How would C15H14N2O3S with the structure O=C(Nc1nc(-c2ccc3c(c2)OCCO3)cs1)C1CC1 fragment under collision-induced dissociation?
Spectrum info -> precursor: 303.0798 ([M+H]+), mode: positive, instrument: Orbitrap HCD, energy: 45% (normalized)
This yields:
      mass     RA [%]
   69.0331         10
  137.0163          5
  193.0318          2
  207.0222          2
  235.0537        100
